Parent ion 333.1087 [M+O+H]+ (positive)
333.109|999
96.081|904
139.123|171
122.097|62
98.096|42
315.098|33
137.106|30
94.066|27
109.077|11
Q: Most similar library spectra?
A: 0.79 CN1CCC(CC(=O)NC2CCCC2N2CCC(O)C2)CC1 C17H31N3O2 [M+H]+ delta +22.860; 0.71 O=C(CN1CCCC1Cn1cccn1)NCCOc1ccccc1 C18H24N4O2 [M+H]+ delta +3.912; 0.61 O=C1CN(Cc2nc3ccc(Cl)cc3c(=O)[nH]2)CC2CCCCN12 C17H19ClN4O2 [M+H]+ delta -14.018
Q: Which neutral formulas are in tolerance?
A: C14H18F2N2O2S (+2.5 ppm), C19H21ClS (+4.0 ppm), C9H19ClF2N6S (+5.2 ppm); 58 CHNOPSFCl formulas within 10 ppm
Q: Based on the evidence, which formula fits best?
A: C14H18F2N2O2S
Q: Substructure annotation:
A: tertiary amine, sulfonamide, benzene ring, piperidine, pyrrolidine, aryl fluoride
Q: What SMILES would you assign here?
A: O=S(=O)(NC1CCN2CCCCC12)c1cc(F)ccc1F
Q: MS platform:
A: Bruker timsTOF Pro 2
Q: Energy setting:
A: 20/40/60 eV combined
Q: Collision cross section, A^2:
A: 172.7
